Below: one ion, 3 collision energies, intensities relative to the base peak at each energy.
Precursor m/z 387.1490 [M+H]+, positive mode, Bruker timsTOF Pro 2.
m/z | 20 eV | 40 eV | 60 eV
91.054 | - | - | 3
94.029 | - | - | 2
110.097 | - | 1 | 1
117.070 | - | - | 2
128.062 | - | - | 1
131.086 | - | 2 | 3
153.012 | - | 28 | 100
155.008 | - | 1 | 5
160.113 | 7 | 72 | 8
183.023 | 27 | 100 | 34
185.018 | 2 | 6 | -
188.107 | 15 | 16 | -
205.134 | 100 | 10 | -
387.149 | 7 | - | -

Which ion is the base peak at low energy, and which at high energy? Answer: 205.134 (C12H17N2O+) and 153.012 (C6H5N2OS+), respectively.
{"formula": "C19H22N4O3S", "smiles": "c12nc(NC(=O)N3CCC(C(N)=O)(c4ccccc4)CC3)sc1COCC2"}
